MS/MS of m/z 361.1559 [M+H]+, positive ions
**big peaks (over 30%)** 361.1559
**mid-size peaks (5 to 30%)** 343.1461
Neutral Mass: 360.1485
Formula: C19H21FN2O4
Fragments: 343.1461 C19H20FN2O3+
Groups: carboxylic acid; alcohol; aniline nitrogen; benzene ring; pyridine; piperidine; aryl fluoride
Smiles: CC1CCc2c(N3CCC(O)CC3)c(F)cc3c(=O)c(C(=O)O)cn1c23
Name: nadifloxacin
Instrument: Orbitrap ID-X
Collision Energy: NCE 20%
